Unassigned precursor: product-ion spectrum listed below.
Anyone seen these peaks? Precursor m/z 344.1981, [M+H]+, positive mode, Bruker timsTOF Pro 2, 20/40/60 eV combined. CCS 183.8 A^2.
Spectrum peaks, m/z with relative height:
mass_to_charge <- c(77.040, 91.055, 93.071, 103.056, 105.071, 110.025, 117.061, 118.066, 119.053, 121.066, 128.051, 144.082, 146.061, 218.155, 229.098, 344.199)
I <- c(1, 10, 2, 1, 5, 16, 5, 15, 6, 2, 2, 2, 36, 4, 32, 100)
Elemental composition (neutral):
C19H25N3O3
Notes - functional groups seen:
amide; tertiary amine; benzene ring; morpholine
Compound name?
N-({2-[(2,6-dimethylmorpholin-4-yl)methyl]phenyl}methyl)-5-methyl-1,2-oxazole-3-carboxamide
SMILES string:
Cc1cc(C(=O)NCc2ccccc2CN2CC(C)OC(C)C2)no1
